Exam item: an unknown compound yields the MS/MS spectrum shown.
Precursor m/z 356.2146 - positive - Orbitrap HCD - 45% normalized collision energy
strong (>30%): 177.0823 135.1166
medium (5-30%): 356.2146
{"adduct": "[M+H]+", "fragments": "177.0823 C10H10FN2+, 135.1166 C10H15+", "formula": "C21H26FN3O", "rdbe": "10", "groups": "amide; benzene ring; imidazole; aryl fluoride", "smiles": "Cn1c(CCNC(=O)C23CC4CC(CC(C4)C2)C3)nc2ccc(F)cc21"}
